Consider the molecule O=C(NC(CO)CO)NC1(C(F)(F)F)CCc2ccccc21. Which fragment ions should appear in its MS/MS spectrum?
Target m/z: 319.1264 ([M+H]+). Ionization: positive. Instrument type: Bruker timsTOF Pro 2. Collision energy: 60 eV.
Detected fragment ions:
major [> 30 %]: 165.0515 145.0455 164.0442 115.0550
moderate [5–30 %]: 116.0620 125.0391 74.0610 173.0515
minor [≤ 5 %]: 185.0578 134.0528 92.0706 163.0364 135.0612
